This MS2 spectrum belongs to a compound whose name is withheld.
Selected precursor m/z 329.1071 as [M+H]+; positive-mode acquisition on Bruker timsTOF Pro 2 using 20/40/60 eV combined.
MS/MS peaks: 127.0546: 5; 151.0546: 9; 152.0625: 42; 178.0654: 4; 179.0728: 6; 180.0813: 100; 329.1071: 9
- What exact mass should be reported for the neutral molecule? 328.0994
- Precursor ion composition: C16H17N4O2S+
- Interpreted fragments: 127.0546 C10H7+
- Fragment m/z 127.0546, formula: C10H7+
- From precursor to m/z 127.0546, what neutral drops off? C6H10N4O2S
- Top-ranked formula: C16H16N4O2S
- Anyone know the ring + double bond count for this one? 11
- Structural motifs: sulfonamide, benzene ring
- Structure, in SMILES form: c1(CNS(=O)(=O)C2CC2)cn(-c2cccc3ccccc23)nn1
